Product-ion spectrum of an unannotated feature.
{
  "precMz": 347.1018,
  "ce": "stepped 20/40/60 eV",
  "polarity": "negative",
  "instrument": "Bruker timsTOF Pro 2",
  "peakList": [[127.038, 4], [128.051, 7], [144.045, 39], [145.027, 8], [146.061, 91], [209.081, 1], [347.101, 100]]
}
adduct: [M-H]-
formula: C18H15F3N2O2
smiles: O=C1CC(C(=O)NCc2ccc(C(F)(F)F)cc2)c2ccccc2N1
name: 2-oxo-N-{[4-(trifluoromethyl)phenyl]methyl}-1,2,3,4-tetrahydroquinoline-4-carboxamide
